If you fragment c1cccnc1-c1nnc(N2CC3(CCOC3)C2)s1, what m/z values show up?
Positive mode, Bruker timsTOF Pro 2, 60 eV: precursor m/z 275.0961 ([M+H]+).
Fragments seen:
71.9913	25
76.0188	51	C5H2N+
77.0267	170	C5H3N+
77.0394	42	C6H5+
78.0347	554	C5H4N+
79.0421	206	C5H5N+
80.0505	27	C5H6N+
92.0499	34	C6H6N+
98.0075	22
104.0375	999
105.0452	472
122.0065	60
123.0146	47
136.0229	28
162.0128	145	C7H4N3S+
191.0392	47	C8H7N4S+
